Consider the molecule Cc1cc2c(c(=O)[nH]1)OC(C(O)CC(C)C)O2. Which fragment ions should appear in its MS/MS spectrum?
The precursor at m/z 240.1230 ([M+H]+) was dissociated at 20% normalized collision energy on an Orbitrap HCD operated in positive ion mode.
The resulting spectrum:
major (over 30%)	142.050 [C6H8NO3+]; 240.123 [C12H18NO4+]
moderate (5 to 30%)	140.034 [C6H6NO3+]
